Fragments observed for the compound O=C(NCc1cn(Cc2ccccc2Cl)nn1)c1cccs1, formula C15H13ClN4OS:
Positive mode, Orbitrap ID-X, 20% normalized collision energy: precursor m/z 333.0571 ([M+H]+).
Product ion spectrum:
110.9898/24  125.0151/50  128.0164/8  138.0104/4  143.0728/7  164.0163/3  177.0341/2  178.0418/100  196.0523/9  206.0480/21  305.0514/3  333.0571/50.
